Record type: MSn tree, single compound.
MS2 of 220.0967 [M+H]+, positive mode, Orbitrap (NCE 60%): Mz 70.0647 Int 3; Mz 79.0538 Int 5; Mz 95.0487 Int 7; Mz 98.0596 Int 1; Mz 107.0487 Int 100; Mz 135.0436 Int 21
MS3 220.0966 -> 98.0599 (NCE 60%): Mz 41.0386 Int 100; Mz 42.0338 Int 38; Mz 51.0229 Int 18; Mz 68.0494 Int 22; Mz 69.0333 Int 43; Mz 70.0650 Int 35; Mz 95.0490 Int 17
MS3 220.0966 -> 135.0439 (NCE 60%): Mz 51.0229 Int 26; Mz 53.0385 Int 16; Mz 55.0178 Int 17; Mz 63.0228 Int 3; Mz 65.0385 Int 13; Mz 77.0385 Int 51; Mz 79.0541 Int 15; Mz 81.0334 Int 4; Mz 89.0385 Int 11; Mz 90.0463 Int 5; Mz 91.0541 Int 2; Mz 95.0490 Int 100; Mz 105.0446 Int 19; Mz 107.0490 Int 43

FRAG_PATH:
C12H14NO3+ -(C7H6O2)-> C5H8NO+
C12H14NO3+ -(C4H7NO)-> C8H7O2+
{"formula": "C12H13NO3", "smiles": "O=C(O)c1ccc(CN2CCCC2=O)cc1"}
